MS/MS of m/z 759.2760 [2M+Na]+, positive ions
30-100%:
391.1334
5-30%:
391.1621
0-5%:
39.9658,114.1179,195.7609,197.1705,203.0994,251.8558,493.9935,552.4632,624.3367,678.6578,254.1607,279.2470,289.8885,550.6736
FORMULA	C20H18F2N4O
GROUPS	amide; benzene ring; aryl fluoride
SMILES	Cn1c(CC(=O)N2CCCc3cc(F)c(F)cc32)nnc1-c1ccccc1
INSTRUMENT	Bruker timsTOF Pro 2
COLLISION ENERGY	20/40/60 eV combined
CCS	254.6
